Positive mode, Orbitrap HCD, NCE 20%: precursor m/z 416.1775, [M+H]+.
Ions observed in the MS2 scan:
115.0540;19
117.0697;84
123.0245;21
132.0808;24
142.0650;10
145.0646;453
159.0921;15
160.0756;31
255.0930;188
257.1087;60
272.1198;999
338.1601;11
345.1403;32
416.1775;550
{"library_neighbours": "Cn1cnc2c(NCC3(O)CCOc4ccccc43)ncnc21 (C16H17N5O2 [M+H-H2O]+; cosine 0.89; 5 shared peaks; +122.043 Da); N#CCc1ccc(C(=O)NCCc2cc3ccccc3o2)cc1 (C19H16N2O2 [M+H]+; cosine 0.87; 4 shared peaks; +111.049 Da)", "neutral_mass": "415.1696", "formula": "C25H22FN3O2", "fragments": "272.1198 C15H15FN3O+, 257.1087 C15H14FN2O+, 255.0930 C15H12FN2O+, 145.0646 C10H9O+, 117.0697 C9H9+", "smiles": "CC(=NNC(=O)C1CC1c1ccccc1)c1cccc(NC(=O)c2ccccc2F)c1"}
